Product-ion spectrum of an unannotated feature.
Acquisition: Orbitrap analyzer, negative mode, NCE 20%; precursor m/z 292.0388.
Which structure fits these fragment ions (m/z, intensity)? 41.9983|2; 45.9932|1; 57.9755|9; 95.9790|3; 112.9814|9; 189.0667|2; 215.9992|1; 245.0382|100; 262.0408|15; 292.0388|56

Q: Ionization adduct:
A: [M-H]-
Q: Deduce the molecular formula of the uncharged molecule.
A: C12H11N3O4S
Q: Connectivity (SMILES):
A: CCOc1ccc(C(=O)Nc2ncc([N+](=O)[O-])s2)cc1
